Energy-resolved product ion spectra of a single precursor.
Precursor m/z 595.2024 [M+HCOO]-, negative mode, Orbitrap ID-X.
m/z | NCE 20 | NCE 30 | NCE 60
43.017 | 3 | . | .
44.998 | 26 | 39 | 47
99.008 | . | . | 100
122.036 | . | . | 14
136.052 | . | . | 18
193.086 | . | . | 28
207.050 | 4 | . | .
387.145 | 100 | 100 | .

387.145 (C21H23O7-) rules the low-energy spectrum, and 99.008 (C4H3O3-) rules the high-energy one.
What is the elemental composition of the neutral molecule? C27H34O12
What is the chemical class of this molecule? Lignan glycosides
Natural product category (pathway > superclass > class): Shikimates and Phenylpropanoids; Lignans; Dibenzylbutyrolactone lignans
Best-matching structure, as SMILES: COc1ccc(CC2COC(=O)C2(O)Cc2ccc(OC3OC(CO)C(O)C(O)C3O)c(OC)c2)cc1OC
Compound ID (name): Tracheloside
Family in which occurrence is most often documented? Asteraceae
